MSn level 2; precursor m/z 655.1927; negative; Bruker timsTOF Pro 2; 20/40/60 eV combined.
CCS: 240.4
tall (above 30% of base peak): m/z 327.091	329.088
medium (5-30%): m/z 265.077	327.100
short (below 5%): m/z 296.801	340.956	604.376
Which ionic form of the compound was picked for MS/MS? [2M-H]-
Determine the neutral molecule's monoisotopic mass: 328.0990
Which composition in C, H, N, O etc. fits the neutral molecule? C15H18ClFN2O3
Deduce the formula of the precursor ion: C30H35Cl2F2N4O6-
